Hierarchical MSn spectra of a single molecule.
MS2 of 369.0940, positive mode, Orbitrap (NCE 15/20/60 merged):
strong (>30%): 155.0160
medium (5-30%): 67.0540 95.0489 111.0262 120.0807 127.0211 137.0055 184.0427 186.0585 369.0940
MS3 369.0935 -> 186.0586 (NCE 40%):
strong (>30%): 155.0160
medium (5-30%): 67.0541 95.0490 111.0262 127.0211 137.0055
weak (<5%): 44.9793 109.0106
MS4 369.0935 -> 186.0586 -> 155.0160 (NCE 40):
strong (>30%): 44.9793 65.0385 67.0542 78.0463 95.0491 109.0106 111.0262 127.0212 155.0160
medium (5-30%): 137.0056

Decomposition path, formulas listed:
C16H21N2O4S2+ -(C8H9NO2S)-> C8H12NO2S+ -(CH5N)-> C7H7O2S+
1. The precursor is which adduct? [M+H]+
2. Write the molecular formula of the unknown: C16H20N2O4S2
3. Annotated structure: Cc1sc(C(=O)O)cc1CN(C)C(C)c1ccc(S(N)(=O)=O)cc1
